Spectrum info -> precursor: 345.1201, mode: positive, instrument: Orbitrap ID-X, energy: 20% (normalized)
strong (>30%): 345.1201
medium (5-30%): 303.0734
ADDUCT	[M+H]+
CANDIDATE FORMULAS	C17H20N4S2 (-0.3 ppm), C19H15F3N2O (-2.4 ppm), C14H18F2N4O2S (+2.8 ppm); 36 CHNOPSFCl formulas within 5 ppm
FORMULA	C17H20N4S2
FRAGMENTS	303.0734 C14H15N4S2+
SMILES	CCn1c(SC(C)C)nnc1-c1cc(-c2ccccc2)sc1N
